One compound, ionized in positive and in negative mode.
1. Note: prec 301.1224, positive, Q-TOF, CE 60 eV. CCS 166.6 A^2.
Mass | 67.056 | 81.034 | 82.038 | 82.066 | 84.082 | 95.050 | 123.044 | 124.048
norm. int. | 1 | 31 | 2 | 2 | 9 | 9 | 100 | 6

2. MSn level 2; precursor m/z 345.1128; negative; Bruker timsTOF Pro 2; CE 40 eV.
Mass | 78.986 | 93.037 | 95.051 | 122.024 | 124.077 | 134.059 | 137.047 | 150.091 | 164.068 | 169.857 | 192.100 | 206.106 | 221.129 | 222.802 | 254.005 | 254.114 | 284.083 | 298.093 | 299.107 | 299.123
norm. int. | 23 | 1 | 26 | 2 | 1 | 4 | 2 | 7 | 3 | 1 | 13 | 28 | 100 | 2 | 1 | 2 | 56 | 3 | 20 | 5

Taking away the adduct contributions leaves 300.1151 from 301.1224 as [M+H]+, 300.1146 from 345.1128 as [M+HCOO]-.
Question: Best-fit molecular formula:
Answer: C13H20N2O4S
Question: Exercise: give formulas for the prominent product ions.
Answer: from the [M+H]+ precursor, 123.044 C7H7O2+; 95.050 C6H7O+; 84.082 C5H10N+; 81.034 C5H5O+
Question: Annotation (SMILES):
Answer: Cc1cc(C(=O)NC2CCN(S(C)(=O)=O)CC2)c(C)o1
Question: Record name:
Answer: N-(1-methanesulfonylpiperidin-4-yl)-2,5-dimethylfuran-3-carboxamide
